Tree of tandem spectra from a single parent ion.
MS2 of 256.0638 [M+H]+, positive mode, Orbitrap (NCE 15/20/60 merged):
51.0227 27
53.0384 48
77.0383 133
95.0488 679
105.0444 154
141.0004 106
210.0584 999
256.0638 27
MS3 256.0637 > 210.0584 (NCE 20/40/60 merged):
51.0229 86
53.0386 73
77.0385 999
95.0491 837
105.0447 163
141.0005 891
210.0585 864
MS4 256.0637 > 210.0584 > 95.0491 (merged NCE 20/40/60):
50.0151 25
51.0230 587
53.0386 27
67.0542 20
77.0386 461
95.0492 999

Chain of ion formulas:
C11H14NO4S+ -(CH2O2)-> C10H12NO2S+
- Which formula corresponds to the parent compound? C11H13NO4S
- Class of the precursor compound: Carboxylic acids and derivatives
- Connectivity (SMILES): O=C(O)C1CCCN1S(=O)(=O)c1ccccc1
- State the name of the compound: (2R)-1-(benzenesulfonyl)pyrrolidine-2-carboxylic acid
